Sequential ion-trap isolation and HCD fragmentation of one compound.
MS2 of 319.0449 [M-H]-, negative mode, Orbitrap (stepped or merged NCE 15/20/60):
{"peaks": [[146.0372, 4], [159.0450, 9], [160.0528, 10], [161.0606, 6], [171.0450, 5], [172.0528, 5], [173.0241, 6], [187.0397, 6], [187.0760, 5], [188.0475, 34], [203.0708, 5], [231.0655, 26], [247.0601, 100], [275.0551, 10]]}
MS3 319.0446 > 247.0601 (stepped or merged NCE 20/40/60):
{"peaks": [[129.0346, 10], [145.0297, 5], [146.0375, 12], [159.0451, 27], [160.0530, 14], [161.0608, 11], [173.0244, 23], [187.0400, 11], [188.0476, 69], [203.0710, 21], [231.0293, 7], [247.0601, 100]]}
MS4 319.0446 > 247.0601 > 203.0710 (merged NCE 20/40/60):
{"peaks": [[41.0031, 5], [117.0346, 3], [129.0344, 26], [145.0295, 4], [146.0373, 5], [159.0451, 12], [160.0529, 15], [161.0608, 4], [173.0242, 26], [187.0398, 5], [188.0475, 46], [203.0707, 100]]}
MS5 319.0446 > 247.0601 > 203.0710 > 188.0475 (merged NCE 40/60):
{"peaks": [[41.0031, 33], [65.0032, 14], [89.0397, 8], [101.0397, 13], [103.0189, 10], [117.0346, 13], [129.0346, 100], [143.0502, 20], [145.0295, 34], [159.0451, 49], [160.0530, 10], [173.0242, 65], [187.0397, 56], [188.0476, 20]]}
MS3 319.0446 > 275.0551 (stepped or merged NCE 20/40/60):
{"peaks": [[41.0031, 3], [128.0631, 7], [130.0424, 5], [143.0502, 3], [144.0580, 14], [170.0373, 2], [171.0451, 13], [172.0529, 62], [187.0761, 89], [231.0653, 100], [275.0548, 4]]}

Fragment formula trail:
C15H11O8- -(C2O3)-> C13H11O5- -(CO2)-> C12H11O3- -(CH3)-> C11H8O3-
C15H11O8- -(CO2)-> C14H11O6-
{"formula": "C15H12O8", "class": "Benzoic acids and derivatives", "smiles": "COc1cc(O)c(C(=O)O)c(-c2c(C)cc(C(=O)O)oc2=O)c1", "name": "alternarian acid", "reported_from": "Alternaria mali"}
